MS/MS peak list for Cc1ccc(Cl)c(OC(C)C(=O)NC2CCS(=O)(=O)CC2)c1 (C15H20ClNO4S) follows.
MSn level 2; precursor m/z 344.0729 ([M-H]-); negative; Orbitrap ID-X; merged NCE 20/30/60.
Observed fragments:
Ion m/z     INTENSITY %
63.9619     7
141.0107    100
202.0536    9
272.0511    9
344.0723    25
